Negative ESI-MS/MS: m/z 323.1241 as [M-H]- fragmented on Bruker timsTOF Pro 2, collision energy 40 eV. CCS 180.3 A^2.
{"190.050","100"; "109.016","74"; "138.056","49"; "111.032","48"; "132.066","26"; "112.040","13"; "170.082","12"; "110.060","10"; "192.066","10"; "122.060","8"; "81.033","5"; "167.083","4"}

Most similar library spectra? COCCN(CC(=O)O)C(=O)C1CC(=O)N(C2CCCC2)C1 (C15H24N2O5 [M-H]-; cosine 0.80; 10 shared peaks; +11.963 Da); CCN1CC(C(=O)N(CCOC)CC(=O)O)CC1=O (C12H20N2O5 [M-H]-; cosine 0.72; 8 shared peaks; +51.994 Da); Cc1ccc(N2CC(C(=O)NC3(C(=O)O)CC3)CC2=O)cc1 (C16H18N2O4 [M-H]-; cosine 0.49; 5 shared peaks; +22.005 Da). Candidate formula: C15H20N2O6. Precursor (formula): C15H19N2O6-. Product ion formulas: 192.066 C10H10NO3-; 190.050 C10H8NO3-; 170.082 C8H12NO3-; 138.056 C7H8NO2-; 132.066 C5H10NO3-; 122.060 C7H8NO-; 112.040 C5H6NO2-; 110.060 C6H8NO-. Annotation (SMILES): COCCN(CC(=O)O)C(=O)C1CC(=O)N(Cc2ccco2)C1.
